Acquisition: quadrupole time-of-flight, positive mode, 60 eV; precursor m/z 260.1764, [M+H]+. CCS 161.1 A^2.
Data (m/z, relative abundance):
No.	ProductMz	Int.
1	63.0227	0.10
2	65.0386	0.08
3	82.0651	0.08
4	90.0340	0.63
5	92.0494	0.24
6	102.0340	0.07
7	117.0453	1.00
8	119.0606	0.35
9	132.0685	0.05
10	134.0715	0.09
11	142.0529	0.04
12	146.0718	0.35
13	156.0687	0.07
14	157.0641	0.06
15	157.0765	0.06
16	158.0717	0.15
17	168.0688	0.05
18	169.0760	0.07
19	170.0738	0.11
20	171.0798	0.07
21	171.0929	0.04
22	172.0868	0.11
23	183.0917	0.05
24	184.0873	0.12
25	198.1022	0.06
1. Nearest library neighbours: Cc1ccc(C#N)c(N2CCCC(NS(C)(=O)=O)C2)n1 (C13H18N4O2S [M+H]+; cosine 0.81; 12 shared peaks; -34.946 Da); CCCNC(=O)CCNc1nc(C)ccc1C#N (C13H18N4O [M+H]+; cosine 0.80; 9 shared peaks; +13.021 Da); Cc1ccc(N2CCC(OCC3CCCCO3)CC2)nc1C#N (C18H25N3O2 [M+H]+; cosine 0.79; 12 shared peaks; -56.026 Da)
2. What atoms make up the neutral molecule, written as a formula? C15H21N3O
3. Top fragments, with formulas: 146.0718 C8H8N3+, 117.0453 C7H5N2+, 90.0340 C6H4N+
4. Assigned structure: Cc1ccnc(N2CCC(CO)(C(C)C)C2)c1C#N
